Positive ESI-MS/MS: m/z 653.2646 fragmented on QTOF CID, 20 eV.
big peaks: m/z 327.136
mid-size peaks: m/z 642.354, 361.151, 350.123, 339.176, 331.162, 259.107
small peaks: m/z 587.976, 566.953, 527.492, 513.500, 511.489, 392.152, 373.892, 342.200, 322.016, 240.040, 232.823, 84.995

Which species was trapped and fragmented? [2M+H]+. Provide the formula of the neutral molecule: C16H15FN6O. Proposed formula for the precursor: C32H31F2N12O2+. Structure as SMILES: n1ccnc2cc(C(=O)N3CCCC3Cn3ccnn3)c(F)cc12.
